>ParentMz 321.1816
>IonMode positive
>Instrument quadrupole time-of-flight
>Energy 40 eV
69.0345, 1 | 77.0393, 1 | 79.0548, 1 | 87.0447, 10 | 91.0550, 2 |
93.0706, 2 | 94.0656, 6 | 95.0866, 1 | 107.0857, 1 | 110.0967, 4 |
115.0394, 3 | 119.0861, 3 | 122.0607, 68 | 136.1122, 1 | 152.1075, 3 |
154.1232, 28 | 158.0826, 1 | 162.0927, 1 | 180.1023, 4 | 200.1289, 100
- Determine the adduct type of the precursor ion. [M+H]+
- What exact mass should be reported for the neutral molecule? 320.1736
- Molecular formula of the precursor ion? C17H25N2O4+
- Fragmentation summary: 200.1289 C10H18NO3+; 154.1232 C9H16NO+; 122.0607 C7H8NO+; 94.0656 C6H8N+; 87.0447 C4H7O2+
- Composition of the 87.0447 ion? C4H7O2+
- Loss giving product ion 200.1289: C7H7NO
- Which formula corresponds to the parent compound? C17H24N2O4
- Rings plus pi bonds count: 7
- Detected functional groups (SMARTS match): carboxylic acid, amide, piperidine
- Structure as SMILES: Cc1cc(C)c(C(=O)N2CCC(C3CCC(C(=O)O)O3)CC2)[nH]1
- Name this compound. (2R,5S)-5-[1-(3,5-dimethyl-1H-pyrrole-2-carbonyl)piperidin-4-yl]oxolane-2-carboxylic acid
